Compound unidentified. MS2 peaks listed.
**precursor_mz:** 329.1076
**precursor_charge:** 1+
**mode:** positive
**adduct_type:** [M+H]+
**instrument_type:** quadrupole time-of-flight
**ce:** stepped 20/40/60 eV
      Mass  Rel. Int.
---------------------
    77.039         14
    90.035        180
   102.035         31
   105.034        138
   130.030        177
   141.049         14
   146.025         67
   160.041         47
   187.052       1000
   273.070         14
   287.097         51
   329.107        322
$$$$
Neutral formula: C16H16N4O2S. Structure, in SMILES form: CCc1nc(NC(=O)c2ccccc2-c2nnc(C)o2)sc1C. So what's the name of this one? N-(4-ethyl-5-methyl-1,3-thiazol-2-yl)-2-(5-methyl-1,3,4-oxadiazol-2-yl)benzamide.
